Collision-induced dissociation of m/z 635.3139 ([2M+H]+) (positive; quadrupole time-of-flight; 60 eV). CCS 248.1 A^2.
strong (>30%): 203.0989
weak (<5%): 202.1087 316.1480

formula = C17H20FN3O2
